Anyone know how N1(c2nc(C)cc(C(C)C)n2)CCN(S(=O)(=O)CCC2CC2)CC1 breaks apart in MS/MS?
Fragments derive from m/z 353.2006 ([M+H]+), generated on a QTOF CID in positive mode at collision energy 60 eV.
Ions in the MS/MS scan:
```text
- 152.1187 100 "C8H14N3+"
- 178.1344 53 "C10H16N3+"
- 164.1185 48 "C9H14N3+"
- 137.0952 35
- 136.0873 20 "C7H10N3+"
- 163.1106 16
- 176.1185 14 "C10H14N3+"
- 190.1343 14 "C11H16N3+"
- 162.1033 13 "C9H12N3+"
- 150.1027 11 "C8H12N3+"
- 149.0959 9
- 135.0921 8 "C8H11N2+"
- 148.0875 6 "C8H10N3+"
- 110.0968 5
- 93.0704 5
- 135.0792 4
- 108.0811 3
- 91.0545 3
- 120.0688 3 "C7H8N2+"
- 175.1103 3
```
CCS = 185.0
